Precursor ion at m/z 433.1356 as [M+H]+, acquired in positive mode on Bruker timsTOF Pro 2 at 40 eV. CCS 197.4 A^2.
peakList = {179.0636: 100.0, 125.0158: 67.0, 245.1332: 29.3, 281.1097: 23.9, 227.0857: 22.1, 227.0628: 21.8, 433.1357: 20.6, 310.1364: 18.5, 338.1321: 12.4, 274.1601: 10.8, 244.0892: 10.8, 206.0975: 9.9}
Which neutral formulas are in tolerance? C22H25ClN2O3S (+2.0 ppm), C11H23F2N8O4PS (+3.4 ppm), C22H24O7S (+9.4 ppm); 248 CHNOPSFCl formulas within 10 ppm. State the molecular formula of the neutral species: C22H25ClN2O3S. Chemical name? 2-[1-(3-chlorophenyl)cyclopentanecarbonyl]-N-methyl-1,2,3,4-tetrahydroisoquinoline-5-sulfonamide. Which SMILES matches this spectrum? CNS(=O)(=O)c1cccc2c1CCN(C(=O)C1(c3cccc(Cl)c3)CCCC1)C2.
